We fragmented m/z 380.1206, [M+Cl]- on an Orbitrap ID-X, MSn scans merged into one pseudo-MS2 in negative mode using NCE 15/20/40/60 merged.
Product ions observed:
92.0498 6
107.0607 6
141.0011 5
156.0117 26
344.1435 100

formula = C18H23N3O2S
groups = sulfonamide; benzene ring; pyridine; piperidine
smiles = c1(N2CCC(CNS(=O)(=O)c3ccccc3)CC2)ccnc(C)c1
